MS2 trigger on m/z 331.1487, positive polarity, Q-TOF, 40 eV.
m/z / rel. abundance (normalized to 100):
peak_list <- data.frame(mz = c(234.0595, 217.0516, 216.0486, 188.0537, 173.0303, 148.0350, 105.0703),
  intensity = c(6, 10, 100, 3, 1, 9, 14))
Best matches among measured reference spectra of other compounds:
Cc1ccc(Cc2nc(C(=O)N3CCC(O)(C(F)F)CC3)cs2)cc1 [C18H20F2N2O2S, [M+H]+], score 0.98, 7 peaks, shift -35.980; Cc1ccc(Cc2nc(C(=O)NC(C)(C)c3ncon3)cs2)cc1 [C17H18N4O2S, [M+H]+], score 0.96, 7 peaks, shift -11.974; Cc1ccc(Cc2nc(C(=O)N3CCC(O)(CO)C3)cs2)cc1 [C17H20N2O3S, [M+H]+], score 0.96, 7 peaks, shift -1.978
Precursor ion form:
[M+H]+
Which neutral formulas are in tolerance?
C15H20F6O (-1.2 ppm), C18H22N2O2S (+3.7 ppm), C13H20F2N6S (-7.3 ppm); 57 CHNOPSFCl formulas within 10 ppm
Q: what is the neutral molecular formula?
C18H22N2O2S
RDB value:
9
Candidate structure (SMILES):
Cc1ccc(Cc2nc(C(=O)N3CC(C(C)(C)O)C3)cs2)cc1
